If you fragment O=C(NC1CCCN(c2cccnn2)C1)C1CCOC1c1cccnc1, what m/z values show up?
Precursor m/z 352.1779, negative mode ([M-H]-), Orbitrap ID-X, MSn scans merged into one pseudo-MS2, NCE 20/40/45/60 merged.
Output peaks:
41.003 100
41.998 118
78.035 67
84.045 116
94.040 104
116.050 82
118.066 138
120.045 279
177.113 48
245.140 124
324.145 70
352.177 999
